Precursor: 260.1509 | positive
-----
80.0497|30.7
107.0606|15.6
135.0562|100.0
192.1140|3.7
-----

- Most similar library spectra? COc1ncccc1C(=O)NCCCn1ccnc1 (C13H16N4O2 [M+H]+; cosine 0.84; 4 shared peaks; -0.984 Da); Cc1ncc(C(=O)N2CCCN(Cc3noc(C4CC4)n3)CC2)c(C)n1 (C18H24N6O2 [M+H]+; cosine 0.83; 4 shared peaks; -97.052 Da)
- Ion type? [M+H]+
- Based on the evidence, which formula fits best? C13H17N5O
- Write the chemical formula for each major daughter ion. 192.1140 C10H14N3O+; 135.0562 C7H7N2O+; 107.0606 C6H7N2+; 80.0497 C5H6N+
- SMILES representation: CNc1ccc(C(=O)NC(C)Cn2cccn2)cn1
- Which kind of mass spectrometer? Bruker timsTOF Pro 2
- Collision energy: 40 eV
- CCS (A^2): 160.1
